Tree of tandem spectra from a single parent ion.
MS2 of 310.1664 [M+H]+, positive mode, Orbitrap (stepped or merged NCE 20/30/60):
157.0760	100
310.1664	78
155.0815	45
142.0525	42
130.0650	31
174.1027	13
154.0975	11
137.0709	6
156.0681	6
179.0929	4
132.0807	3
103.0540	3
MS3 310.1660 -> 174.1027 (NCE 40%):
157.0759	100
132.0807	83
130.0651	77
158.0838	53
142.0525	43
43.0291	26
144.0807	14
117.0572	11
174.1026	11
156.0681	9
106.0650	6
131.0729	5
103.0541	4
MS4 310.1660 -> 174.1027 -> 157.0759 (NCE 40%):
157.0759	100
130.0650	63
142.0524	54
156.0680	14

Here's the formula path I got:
C17H20N5O+ -(C7H8N2O)-> C10H12N3+ -(H3N)-> C10H9N2+
- Deduce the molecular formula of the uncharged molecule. C17H19N5O
- Identify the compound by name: 3-isopropyl-N'-[(2-methyl-1H-indol-3-yl)methylene]-1H-pyrazole-5-carbohydrazide
- What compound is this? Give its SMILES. Cc1[nH]c2ccccc2c1C=NNC(=O)c1cc(C(C)C)[nH]n1
